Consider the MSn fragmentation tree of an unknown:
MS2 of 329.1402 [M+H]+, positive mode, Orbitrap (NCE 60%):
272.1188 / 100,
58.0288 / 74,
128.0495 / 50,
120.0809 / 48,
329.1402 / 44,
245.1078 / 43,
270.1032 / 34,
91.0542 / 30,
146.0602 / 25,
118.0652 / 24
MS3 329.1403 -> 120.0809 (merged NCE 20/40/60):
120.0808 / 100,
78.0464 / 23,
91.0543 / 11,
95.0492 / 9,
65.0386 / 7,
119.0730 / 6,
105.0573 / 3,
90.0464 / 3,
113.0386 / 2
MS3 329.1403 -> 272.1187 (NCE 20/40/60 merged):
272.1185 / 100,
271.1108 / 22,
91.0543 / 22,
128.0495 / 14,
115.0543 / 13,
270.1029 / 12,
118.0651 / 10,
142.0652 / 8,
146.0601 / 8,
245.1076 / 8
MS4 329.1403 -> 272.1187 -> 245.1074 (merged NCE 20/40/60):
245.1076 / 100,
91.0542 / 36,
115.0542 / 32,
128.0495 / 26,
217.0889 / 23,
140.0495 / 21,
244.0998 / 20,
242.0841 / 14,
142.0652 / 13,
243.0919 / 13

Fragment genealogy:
C20H17N4O+ -(C2H3NO)-> C18H14N3+ -(CHN)-> C17H13N2+
What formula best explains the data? C20H16N4O. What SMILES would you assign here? CNC(=O)c1ccc(-c2cnc3cnc(-c4ccccc4)cn23)cc1. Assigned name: AZ32.
